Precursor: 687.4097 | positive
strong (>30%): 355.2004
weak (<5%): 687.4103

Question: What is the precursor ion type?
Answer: [2M+Na]+
Question: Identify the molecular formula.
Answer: C19H28N2O3
Question: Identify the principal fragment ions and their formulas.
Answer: 355.2004 C19H28N2NaO3+
Question: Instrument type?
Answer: Bruker timsTOF Pro 2
Question: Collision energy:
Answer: 20/40/60 eV combined
Question: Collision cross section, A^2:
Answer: 259.0
